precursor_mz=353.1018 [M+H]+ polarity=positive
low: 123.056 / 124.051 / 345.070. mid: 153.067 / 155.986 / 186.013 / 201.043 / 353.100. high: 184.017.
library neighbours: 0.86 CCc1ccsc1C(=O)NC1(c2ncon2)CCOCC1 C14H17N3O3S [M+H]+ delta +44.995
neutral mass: 352.0938
formula: C15H17ClN4O4
groups: amide, pyridine, aryl chloride
smiles: CCOc1ncc(C(=O)NC2(c3ncon3)CCOCC2)cc1Cl
instrument: Bruker timsTOF Pro 2
collision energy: 20 eV
ccs: 181.6
